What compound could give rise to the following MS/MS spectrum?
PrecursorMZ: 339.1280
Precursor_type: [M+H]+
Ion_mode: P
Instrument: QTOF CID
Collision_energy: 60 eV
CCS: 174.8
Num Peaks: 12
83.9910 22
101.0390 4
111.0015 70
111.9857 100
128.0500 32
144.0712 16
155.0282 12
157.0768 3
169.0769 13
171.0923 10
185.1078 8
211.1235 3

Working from [M+H]+: M = 339.1280 - 1.0073 = 338.1207 Da.
Formula: C18H18N4OS, +1.7 ppm, RDBE 12 (one of 70 candidates at 10 ppm).
Main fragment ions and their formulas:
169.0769 C11H9N2+, loss of C7H10N2OS
128.0500 C9H6N+, loss of C9H13N3OS
111.9857 C4H2NOS+, loss of C14H17N3
111.0015 C4H3N2S+, loss of C14H16N2O
83.9910 C3H2NS+, loss of C15H17N3O
Substructures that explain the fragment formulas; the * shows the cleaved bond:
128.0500 *c1ccc2ccccc2n1
111.9857 *C(=O)c1cscn1
83.9910 *c1cscn1
The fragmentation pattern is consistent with CC1CN(c2ccc3ccccc3n2)CCN1C(=O)c1cscn1, formula C18H18N4OS.
